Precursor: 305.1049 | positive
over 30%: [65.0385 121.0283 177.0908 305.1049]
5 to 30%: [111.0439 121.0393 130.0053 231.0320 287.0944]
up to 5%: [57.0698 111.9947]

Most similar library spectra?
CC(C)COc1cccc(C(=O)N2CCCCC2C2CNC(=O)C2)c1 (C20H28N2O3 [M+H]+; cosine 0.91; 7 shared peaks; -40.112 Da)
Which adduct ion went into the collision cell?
[M+H]+
Molecular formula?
C16H17ClN2O2
Peak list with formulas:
287.0944 C16H16ClN2O+, 231.0320 C12H8ClN2O+, 177.0908 C11H13O2+, 121.0393 C6H5N2O+, 121.0283 C7H5O2+, 65.0385 C5H5+, 57.0698 C4H9+
Key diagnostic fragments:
57.0698 = butyl cation
DBE:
9
Identify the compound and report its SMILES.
c1cc(C(=O)Nc2ccc(Cl)cn2)ccc1OCCCC
Which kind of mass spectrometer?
Orbitrap ID-X, MSn scans merged into one pseudo-MS2
Which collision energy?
NCE 20/30/40/60 merged
